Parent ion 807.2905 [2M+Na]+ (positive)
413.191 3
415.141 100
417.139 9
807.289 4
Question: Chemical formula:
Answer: C20H25ClN2O4
Question: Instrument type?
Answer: Bruker timsTOF Pro 2
Question: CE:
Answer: stepped 20/40/60 eV
Question: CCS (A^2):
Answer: 267.0
